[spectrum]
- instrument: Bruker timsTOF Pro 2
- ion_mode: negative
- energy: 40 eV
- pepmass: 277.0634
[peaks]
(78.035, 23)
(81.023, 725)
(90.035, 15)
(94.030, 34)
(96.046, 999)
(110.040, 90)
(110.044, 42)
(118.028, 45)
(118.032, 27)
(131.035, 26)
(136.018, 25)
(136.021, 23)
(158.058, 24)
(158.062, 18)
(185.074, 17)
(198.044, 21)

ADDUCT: [M-H]-
FORMULA: C13H11FN2O4
SMILES: Cc1cc(CC(=O)Nc2cc(C(=O)O)ccc2F)no1
NAME: 4-fluoro-3-[2-(5-methyl-1,2-oxazol-3-yl)acetamido]benzoic acid
